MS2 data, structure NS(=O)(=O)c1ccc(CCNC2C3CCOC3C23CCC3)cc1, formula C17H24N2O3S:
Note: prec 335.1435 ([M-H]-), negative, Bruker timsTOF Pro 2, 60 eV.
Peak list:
(78.9736 : 10);(118.0646 : 46);(118.0685 : 13);(155.0055 : 8);(169.0219 : 100);(182.0285 : 43);(182.0339 : 9);(197.0385 : 8)
Ion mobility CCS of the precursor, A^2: 186.0
